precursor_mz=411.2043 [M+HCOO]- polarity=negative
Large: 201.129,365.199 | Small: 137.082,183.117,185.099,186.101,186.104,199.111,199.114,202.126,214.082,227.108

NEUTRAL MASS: 366.2056
CANDIDATE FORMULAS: C21H26N4O2 (+1.4 ppm), C17H31FO7 (+2.0 ppm), C16H24F2N8 (-8.5 ppm), C19H36Cl2O2 (-8.6 ppm), C26H26N2 (-9.6 ppm); 42 CHNOPSFCl formulas within 10 ppm
FORMULA: C21H26N4O2
FRAGMENTS: 365.199 C21H25N4O2-, 201.129 C14H17O-
NEUTRAL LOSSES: CH2O2 (formic acid from the adduct) to 365.199
SMILES: CC(C)c1ccc2c(c1)C1(CCO2)CC1C(=O)NC1CCc2ncnn2C1
INSTRUMENT: Bruker timsTOF Pro 2
COLLISION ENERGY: 20/40/60 eV combined
CCS: 205.0
